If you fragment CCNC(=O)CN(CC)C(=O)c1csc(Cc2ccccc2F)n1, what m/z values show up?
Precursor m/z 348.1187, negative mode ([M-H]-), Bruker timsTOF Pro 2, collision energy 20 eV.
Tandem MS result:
HIGH, over 30%: 155.083. MID, 5 to 30%: 126.043, 134.041, 147.013, 150.999, 172.022, 243.097, 348.122.
